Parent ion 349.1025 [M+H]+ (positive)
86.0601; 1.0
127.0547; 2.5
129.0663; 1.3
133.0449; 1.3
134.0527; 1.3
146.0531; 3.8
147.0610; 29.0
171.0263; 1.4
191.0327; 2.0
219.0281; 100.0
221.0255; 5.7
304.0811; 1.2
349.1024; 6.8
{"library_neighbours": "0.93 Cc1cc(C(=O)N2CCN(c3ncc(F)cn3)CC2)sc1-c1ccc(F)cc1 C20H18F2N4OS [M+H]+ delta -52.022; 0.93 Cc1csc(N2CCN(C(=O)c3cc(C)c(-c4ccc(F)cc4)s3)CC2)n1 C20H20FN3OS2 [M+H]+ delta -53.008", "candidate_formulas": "C14H18F2N2O4S (-0.9 ppm), C17H17FN2O3S (+2.4 ppm), C28H12 (+3.8 ppm), C18H10F2N6 (+4.9 ppm), C13H23ClF2O4S (-6.2 ppm); 107 CHNOPSFCl formulas within 10 ppm", "formula": "C17H17FN2O3S", "groups": "amide; benzene ring; morpholine; thiophene; aryl fluoride", "smiles": "Cc1sc(C(=O)N2CCOC(C(N)=O)C2)cc1-c1ccc(F)cc1", "name": "4-[4-(4-fluorophenyl)-5-methylthiophene-2-carbonyl]morpholine-2-carboxamide", "instrument": "Bruker timsTOF Pro 2", "collision_energy": "stepped 20/40/60 eV", "ccs": "182.9"}
